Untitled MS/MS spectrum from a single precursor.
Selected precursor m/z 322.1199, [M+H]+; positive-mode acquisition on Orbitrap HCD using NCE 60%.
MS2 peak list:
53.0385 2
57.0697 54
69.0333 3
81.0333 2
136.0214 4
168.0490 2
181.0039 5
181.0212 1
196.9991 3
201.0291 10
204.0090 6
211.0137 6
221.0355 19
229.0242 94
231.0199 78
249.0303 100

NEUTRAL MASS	321.1123
DIAGNOSTIC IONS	57.0697 = butyl cation
FORMULA	C13H18F3N3OS
SMILES	CC(C)(C)NC(=O)C1CCN(c2nc(C(F)(F)F)cs2)C1
